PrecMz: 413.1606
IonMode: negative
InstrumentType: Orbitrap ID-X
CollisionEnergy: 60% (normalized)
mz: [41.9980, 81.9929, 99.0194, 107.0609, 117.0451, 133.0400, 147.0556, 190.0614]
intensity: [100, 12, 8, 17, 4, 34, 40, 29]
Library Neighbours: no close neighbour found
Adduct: [M-H]-
Formula: C24H22N4O3
Precursor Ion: C24H21N4O3-
Diagnostic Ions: 41.9980 = cyanate
Smiles: Cc1ccc(-c2cccc(CNC(=O)Nc3cccc(N4C(=O)CNC4=O)c3)c2)cc1
